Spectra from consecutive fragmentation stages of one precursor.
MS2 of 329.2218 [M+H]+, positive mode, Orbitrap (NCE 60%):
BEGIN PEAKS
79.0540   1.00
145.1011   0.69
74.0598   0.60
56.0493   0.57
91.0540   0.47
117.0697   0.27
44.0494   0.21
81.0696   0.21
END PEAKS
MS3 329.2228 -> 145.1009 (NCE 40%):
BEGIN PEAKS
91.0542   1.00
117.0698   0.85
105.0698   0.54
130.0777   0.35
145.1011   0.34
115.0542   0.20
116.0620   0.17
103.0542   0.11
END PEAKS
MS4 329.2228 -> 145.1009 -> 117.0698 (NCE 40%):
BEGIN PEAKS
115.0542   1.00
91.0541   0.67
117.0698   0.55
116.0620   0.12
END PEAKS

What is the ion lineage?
C20H29N2O2+ -(C9H16N2O2)-> C11H13+ -(C2H4)-> C9H9+
Question: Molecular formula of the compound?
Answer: C20H28N2O2
Question: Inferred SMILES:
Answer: C1C(NC(=O)NC2CCOC(C3CC3)C2)c2ccccc2C1(C)C
